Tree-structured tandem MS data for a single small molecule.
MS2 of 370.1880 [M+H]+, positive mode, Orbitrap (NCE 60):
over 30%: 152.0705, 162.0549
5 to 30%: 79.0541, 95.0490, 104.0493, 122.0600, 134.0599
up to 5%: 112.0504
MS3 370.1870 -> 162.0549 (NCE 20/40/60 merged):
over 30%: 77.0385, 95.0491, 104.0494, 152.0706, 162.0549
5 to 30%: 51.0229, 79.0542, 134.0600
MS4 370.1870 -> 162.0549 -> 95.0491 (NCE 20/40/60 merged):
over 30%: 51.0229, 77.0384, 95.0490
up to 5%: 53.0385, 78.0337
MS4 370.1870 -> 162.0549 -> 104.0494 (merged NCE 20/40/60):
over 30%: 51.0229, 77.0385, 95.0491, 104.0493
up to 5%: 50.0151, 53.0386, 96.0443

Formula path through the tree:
C19H24N5O3+ -(C10H16N4O)-> C9H8NO2+ -(C2H2O2)-> C7H6N+
Write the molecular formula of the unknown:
C19H23N5O3
SMILES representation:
Cn1c(C2C(C3CC3)CCN2C(=O)c2cnc3c(c2)CCOC3)n[nH]c1=O
